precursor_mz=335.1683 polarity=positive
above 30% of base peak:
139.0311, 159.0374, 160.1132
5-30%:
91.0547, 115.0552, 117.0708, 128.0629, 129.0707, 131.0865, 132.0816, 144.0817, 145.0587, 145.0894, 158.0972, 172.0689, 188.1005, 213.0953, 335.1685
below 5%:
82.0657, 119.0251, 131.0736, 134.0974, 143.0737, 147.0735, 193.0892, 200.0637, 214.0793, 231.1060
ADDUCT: [M+H]+
NEUTRAL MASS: 334.1605
FORMULA: C17H20F2N4O
FRAGMENTS: 213.0953 C9H11F2N4+, 200.0637 C8H8F2N3O+, 188.1005 C8H12F2N3+, 172.0689 C7H8F2N3+, 159.0374 C6H5F2N2O+, 139.0311 C6H4FN2O+, 119.0251 C6H3N2O+, 91.0547 C7H7+
DIAGNOSTIC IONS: 91.0547 = benzyl/tropylium
SMILES: CN1CC(NC(=O)c2ccnn2CC(F)F)C(c2ccccc2)C1
INSTRUMENT: Bruker timsTOF Pro 2
COLLISION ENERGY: 40 eV
CCS: 176.3
